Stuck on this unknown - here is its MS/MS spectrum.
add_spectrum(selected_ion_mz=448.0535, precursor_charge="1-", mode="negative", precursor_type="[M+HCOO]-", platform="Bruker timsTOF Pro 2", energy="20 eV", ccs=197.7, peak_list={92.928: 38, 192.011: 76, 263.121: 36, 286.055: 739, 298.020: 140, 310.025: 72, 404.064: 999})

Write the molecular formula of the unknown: C19H17NO5S2. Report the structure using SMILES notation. O=C(c1cc2ccccc2oc1=O)N(Cc1cccs1)C1CCS(=O)(=O)C1.
